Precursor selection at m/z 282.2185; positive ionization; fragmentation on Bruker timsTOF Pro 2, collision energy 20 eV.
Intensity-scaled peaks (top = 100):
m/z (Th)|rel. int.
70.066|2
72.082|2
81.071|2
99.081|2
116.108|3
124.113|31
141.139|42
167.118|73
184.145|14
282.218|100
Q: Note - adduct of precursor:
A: [M+H]+
Q: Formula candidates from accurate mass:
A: C8H27N9S (+0.7 ppm), C15H27N3O2 (+3.2 ppm), C10H28ClN7 (+6.2 ppm), C8H24FN9O (+8.7 ppm), C10H25F2N7 (-9.7 ppm); 6 CHNOPSFCl formulas within 10 ppm
Q: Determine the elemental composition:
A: C15H27N3O2
Q: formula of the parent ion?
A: C15H28N3O2+
Q: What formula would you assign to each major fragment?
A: 167.118 C9H15N2O+; 141.139 C8H17N2+; 124.113 C8H14N+
Q: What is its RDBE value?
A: 4
Q: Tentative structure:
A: C(O)C(C)(NC(=O)NC1CCN(C2CC2)CC1)C1CC1
Q: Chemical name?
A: 3-(2-cyclopropyl-1-hydroxypropan-2-yl)-1-(1-cyclopropylpiperidin-4-yl)urea
